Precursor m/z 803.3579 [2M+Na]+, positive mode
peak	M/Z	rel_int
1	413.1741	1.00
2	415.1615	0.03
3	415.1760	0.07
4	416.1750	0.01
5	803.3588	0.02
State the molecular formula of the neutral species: C18H26N6O2S. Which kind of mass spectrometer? Bruker timsTOF Pro 2. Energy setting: 20 eV. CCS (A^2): 286.6.
